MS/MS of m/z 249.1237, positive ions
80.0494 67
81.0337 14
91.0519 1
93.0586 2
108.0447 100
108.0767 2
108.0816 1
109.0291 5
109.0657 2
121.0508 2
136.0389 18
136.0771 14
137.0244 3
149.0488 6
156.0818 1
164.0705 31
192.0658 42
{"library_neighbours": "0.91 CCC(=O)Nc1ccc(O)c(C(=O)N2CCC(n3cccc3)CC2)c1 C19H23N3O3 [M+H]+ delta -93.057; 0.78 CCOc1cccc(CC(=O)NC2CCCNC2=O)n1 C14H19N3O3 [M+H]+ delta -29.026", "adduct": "[M+H]+", "candidate_formulas": "C13H16N2O3 (+1.3 ppm), C11H18F2N2S (+2.2 ppm), C11H13FN6 (-8.7 ppm), C13H16F4 (-9.6 ppm); 11 CHNOPSFCl formulas within 10 ppm", "formula": "C13H16N2O3", "precursor_ion": "C13H17N2O3+", "smiles": "CCC(=O)Nc1ccc(O)c(C(=O)NC2CC2)c1", "instrument": "Bruker timsTOF Pro 2", "collision_energy": "40 eV", "ccs": "158.7"}
